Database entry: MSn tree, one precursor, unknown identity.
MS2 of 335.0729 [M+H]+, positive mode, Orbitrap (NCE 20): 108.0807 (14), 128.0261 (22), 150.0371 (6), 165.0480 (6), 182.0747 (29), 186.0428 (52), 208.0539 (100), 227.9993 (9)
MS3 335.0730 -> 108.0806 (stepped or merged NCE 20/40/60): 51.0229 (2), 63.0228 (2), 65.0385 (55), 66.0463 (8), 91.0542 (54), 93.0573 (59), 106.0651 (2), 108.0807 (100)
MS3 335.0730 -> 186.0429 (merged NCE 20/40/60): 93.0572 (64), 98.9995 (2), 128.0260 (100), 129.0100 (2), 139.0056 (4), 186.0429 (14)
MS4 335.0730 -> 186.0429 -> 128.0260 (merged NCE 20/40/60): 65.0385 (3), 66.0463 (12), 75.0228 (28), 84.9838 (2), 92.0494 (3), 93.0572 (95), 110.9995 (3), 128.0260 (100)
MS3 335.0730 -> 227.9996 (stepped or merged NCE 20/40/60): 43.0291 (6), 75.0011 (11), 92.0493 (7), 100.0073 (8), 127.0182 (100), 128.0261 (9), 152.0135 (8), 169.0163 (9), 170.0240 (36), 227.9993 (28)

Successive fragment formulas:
C15H16ClN4OS+ -(C8H6ClN3OS)-> C7H10N+
C15H16ClN4OS+ -(C8H7NS)-> C7H9ClN3O+ -(CH2N2O)-> C6H7ClN+
C15H16ClN4OS+ -(C7H9N)-> C8H7ClN3OS+
Question: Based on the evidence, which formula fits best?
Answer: C15H15ClN4OS
Question: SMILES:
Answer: Cc1ccc(NC(=S)NNC(=O)Nc2ccc(Cl)cc2)cc1
